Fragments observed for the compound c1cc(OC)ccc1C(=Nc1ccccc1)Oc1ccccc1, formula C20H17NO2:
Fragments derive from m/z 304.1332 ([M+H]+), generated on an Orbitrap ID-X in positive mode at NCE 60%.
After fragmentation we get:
MAJOR (30-100%): 95.0490, 210.0914
MODERATE (5-30%): 77.0384, 135.0439, 167.0729, 195.0678
MINOR (0-5%): 51.0229, 53.0385
